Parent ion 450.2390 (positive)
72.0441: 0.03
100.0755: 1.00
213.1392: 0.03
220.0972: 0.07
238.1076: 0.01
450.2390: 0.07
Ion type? [M+H]+
Neutral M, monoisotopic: 449.2315
Formula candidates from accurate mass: C26H31N3O4 (+0.6 ppm), C19H28F5N7 (-2.0 ppm), C15H33F2N5O8 (+4.5 ppm); 59 CHNOPSFCl formulas within 5 ppm
Write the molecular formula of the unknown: C26H31N3O4
Substructures: amide, lactam, benzene ring, piperidine
Predicted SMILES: N1(C(=O)c2ccc(OCCCNC(C)=O)cc2)CCC(N2C(=O)CCc3ccccc32)CC1
Instrument: Orbitrap ID-X
Which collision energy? NCE 20/30/60 merged
